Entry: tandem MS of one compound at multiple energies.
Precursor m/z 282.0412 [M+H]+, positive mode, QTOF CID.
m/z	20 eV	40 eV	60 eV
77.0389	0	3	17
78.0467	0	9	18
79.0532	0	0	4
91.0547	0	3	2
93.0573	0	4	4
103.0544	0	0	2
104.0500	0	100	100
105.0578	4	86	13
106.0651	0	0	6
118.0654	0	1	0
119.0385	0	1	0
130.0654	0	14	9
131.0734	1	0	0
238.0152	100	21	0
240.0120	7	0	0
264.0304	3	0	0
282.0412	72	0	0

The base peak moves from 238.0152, C8H7F3NO2S+, at the lowest energy to 104.0500, C7H6N+, at the highest.
formula	C10H10F3NO3S
smiles	O=S(=O)(c1ccccc1N1CC(O)C1)C(F)(F)F
name	1-(2-trifluoromethanesulfonylphenyl)azetidin-3-ol
